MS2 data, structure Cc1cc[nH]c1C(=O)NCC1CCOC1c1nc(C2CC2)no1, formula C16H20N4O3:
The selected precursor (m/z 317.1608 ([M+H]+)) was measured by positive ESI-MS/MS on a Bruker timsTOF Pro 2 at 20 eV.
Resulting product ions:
Large (30-100%): 210.124 [C10H16N3O2+]; 108.045 [C6H6NO+]
Medium (5-30%): 317.161 [C16H21N4O3+]; 236.104 [C11H14N3O3+]; 82.065 [C5H8N+]; 193.098 [C10H13N2O2+]
Small (0-5%): 126.055 [C6H8NO2+]; 95.061 [C5H7N2+]
